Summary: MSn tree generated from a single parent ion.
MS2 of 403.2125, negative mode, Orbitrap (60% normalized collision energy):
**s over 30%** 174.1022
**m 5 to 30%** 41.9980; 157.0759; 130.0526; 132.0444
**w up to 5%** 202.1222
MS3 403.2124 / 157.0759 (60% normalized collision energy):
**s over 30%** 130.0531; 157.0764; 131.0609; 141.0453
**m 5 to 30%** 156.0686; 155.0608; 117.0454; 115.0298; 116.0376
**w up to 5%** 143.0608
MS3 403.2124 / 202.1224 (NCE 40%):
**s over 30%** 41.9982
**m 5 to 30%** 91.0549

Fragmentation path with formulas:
C24H27N4O2-, minus C14H18N2O2 gives C10H9N2-
C24H27N4O2-, minus C13H13O2 gives C11H14N4-
adduct	[M-H]-
formula	C24H28N4O2
smiles	CC(C)CC(C(=O)NCCCc1nc2ccccc2[nH]1)N1Cc2ccccc2C1=O
